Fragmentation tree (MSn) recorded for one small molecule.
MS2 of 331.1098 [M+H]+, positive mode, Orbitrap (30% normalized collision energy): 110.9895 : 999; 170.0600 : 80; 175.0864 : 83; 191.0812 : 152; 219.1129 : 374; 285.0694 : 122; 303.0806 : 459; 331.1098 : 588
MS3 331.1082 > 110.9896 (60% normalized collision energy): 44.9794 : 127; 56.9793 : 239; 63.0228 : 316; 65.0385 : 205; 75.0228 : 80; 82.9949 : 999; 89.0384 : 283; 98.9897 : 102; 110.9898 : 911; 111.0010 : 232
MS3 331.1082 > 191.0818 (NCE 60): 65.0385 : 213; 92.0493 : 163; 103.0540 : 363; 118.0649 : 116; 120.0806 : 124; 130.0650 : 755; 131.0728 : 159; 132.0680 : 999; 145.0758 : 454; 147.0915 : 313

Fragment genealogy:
C17H19N2O3S+ -(C12H16N2O2)-> C5H3OS+
C17H19N2O3S+ -(C7H8OS)-> C10H11N2O2+
- Molecular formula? C17H18N2O3S
- Top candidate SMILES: CCOC(=O)Nc1ccc2c(c1)CCCN2C(=O)c1cccs1
